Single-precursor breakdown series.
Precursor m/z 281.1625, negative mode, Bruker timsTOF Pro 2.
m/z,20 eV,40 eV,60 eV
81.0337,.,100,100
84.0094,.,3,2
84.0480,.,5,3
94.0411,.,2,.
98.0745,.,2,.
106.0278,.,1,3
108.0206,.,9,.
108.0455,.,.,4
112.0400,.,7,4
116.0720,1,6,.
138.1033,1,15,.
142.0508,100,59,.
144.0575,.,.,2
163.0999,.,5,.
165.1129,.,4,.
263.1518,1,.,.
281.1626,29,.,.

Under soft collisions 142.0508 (C6H8NO3-) leads; under hard collisions 81.0337 (C5H5O-) leads.
Adduct	[M-H]-
Fragments	142.0508 C6H8NO3-, 138.1033 C7H12N3-, 81.0337 C5H5O-
Formula	C13H22N4O3
Smiles	CC(C)(C)n1cc(NC(=O)NC2(CO)CCOC2)cn1
